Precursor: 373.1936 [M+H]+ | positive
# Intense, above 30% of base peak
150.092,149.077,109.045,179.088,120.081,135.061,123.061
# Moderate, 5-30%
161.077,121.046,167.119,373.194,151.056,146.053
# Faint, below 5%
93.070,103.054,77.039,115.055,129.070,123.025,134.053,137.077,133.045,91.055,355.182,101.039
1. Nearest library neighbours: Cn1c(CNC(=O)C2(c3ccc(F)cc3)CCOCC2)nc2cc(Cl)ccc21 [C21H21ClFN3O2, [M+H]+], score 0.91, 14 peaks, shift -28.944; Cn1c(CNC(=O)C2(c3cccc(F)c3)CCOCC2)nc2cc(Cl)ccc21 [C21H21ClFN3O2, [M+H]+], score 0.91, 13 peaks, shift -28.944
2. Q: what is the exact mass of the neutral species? 372.1849
3. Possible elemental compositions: C21H25FN2O3 (+3.8 ppm), C10H25FN8O6 (-4.8 ppm), C16H34ClFN2S2 (+7.3 ppm); 69 CHNOPSFCl formulas within 10 ppm
4. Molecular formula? C21H25FN2O3
5. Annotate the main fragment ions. 179.088 C11H12FO+, 149.077 C10H10F+, 135.061 C9H8F+, 123.061 C8H8F+, 109.045 C7H6F+
6. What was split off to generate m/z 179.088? C10H14N2O2
7. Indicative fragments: 109.045 = fluorobenzyl
8. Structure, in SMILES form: COc1c(C)cnc(CNC(=O)C2(c3ccc(F)cc3)CCOCC2)c1C
9. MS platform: Bruker timsTOF Pro 2
10. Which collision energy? 40 eV
11. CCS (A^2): 190.3
